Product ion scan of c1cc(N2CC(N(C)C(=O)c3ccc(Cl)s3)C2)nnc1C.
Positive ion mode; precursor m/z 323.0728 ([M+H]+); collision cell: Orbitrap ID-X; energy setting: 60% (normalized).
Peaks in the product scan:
# +++ (> 30 %)
144.9514 [C5H2ClOS+]; 148.0873 [C8H10N3+]
# ++ (5–30 %)
80.0496 [C5H6N+]; 93.0449 [C5H5N2+]; 107.0606 [C6H7N2+]; 121.0763 [C7H9N2+]; 122.0716 [C6H8N3+]; 157.9831 [C6H5ClNS+]
